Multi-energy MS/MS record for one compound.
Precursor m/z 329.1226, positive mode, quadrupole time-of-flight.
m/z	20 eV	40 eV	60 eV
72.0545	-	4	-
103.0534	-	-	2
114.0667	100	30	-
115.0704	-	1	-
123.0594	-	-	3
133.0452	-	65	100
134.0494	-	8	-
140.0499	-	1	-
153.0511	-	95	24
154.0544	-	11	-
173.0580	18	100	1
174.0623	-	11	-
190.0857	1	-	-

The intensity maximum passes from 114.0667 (C4H8N3O+) at low energy to 133.0452 (C9H6F+) at high energy.
Determine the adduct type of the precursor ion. [M+H]+. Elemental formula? C14H15F3N4O2. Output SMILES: Cc1nc(CNC(=O)NCc2ccccc2CC(F)(F)F)no1.
